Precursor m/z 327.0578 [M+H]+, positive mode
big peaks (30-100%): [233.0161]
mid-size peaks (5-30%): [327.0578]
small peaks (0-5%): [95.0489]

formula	C12H14N4O3S2
fragments	233.0161 C6H9N4O2S2+
rdbe	8
instrument	Orbitrap ID-X
collision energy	20% (normalized)
